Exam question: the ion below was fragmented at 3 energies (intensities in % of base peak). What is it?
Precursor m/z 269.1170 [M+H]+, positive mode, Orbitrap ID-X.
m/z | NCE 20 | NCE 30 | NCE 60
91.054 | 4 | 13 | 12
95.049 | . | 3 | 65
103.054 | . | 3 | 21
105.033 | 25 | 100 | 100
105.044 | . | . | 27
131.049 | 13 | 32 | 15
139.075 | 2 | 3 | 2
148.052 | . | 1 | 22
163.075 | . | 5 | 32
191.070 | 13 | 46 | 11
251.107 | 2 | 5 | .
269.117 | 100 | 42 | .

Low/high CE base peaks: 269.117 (C17H17O3+) / 105.033 (C7H5O+).
FRAGMENTS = 191.070 C11H11O3+; 163.075 C10H11O2+; 148.052 C9H8O2+; 131.049 C9H7O+; 105.033 C7H5O+; 103.054 C8H7+; 95.049 C6H7O+; 91.054 C7H7+
FORMULA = C17H16O3
SMILES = COc1ccc(C=CC(=O)c2ccccc2)cc1OC
NAME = 3,4-Dimethoxychalcone
